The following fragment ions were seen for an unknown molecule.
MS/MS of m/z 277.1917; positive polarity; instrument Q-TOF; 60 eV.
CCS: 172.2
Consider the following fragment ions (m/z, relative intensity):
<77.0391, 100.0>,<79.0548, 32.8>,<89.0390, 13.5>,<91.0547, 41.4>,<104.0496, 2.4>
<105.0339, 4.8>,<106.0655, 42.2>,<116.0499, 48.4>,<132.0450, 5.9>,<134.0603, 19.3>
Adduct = [M+H]+
Formula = C16H24N2O2
Smiles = CNc1ccccc1C(=O)NC1CC(C)(OC)C1(C)C
